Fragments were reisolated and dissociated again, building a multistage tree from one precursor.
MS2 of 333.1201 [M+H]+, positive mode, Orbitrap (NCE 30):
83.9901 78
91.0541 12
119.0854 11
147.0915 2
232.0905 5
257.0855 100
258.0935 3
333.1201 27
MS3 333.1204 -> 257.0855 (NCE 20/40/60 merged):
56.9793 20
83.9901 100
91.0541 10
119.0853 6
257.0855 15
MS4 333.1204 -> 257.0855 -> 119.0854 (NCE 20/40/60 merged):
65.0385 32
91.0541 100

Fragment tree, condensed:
C16H21N4S2+ -(C3H8S)-> C13H13N4S+ -(C4H2N4S)-> C9H11+
{"formula": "C16H20N4S2", "smiles": "n12nc(C(CC)c3ccccc3)sc1nnc2CSCCC"}
